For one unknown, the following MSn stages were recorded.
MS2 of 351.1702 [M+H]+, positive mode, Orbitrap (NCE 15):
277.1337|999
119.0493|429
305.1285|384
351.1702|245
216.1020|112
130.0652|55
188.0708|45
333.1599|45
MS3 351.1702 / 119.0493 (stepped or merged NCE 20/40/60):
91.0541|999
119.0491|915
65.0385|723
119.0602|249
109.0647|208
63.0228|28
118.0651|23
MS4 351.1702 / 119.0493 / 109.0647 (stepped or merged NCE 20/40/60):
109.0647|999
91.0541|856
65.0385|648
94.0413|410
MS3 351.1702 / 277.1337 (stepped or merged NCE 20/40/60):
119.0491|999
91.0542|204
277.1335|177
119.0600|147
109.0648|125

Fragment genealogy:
C21H23N2O3+, minus C13H16N2O2 gives C8H7O+
C21H23N2O3+, minus C3H6O2 gives C18H17N2O+
- Write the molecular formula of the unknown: C21H22N2O3
- Annotation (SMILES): c12ccccc1c(CC(NC(=O)c1ccc(C)cc1)C(=O)OCC)c[nH]2
- Exam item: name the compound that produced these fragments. ethyl 3-indol-3-yl-2-[(4-methylphenyl)carbonylamino]propanoate
